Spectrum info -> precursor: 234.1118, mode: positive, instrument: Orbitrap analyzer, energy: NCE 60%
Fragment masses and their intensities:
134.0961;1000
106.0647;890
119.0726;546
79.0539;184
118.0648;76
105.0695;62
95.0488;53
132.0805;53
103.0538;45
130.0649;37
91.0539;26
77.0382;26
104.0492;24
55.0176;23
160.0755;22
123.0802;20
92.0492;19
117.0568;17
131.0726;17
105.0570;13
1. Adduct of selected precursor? [M+H]+
2. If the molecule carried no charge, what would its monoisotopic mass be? 233.1052
3. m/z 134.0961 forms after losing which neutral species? C4H4O3
4. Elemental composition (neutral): C13H15NO3
5. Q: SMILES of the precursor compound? CCc1ccccc1N1CC(C(=O)O)CC1=O
